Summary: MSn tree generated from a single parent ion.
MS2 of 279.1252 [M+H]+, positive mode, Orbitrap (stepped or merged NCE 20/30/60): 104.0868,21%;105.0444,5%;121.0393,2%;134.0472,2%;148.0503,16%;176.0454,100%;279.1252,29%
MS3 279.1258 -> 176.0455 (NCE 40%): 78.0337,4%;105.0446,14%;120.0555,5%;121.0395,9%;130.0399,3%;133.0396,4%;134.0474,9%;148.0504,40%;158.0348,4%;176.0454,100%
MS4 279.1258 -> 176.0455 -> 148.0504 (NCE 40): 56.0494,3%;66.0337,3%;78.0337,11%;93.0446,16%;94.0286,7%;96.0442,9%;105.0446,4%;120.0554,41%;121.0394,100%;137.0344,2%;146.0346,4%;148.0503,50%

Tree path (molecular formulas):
C13H16FN4O2+ -(C5H10FN)-> C8H6N3O2+ -(CO)-> C7H6N3O+
FORMULA	C13H15FN4O2
SMILES	O=C1NCc2cc(NC(=O)N3CCCC(F)C3)cnc21
